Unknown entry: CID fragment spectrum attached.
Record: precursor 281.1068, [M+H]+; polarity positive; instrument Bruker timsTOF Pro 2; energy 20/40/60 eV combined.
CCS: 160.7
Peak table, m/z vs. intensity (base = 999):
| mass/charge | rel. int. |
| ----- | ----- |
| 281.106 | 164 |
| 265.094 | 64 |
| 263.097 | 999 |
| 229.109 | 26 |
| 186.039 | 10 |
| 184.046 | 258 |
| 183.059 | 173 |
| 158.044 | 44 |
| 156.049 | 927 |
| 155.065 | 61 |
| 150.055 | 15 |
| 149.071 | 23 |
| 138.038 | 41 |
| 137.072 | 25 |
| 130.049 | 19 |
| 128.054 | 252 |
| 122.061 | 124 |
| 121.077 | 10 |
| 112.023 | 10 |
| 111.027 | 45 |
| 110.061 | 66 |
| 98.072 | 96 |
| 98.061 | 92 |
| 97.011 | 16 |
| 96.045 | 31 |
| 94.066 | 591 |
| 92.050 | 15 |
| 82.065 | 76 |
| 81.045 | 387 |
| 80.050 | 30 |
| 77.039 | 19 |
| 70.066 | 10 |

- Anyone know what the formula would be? C12H16N4O2S
- SMILES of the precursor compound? CC12CCC(=O)N1C(C(=O)NCc1cc[nH]n1)CS2
- Name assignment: 7a-methyl-5-oxo-N-[(1H-pyrazol-3-yl)methyl]-hexahydropyrrolo[2,1-b][1,3]thiazole-3-carboxamide
